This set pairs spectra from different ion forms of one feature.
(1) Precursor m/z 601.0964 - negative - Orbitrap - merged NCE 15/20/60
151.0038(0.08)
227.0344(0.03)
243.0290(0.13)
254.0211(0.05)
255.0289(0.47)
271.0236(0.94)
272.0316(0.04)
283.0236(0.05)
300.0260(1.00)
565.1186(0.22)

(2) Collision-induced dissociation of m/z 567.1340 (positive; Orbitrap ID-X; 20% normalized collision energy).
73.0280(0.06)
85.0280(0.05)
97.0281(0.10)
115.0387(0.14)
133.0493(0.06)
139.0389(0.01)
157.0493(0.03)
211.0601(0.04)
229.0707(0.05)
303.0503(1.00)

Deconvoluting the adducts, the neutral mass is 566.1270 from 601.0964 as [M+Cl]-; 566.1267 from 567.1340 as [M+H]+.
{"formula": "C25H26O15", "fragments": "from the [M+H]+ precursor, 303.0503 C15H11O7+; 133.0493 C5H9O4+; 115.0387 C5H7O3+; 97.0281 C5H5O2+; 73.0280 C3H5O2+", "np_class": "Shikimates and Phenylpropanoids; Flavonoids", "name": "Quercetin 3-xylosyl-(1->2)-alpha-L-arabinofuranoside", "smiles": "O=c1c(OC2OC(CO)C(O)C2OC2OCC(O)C(O)C2O)c(-c2ccc(O)c(O)c2)oc2cc(O)cc(O)c12"}
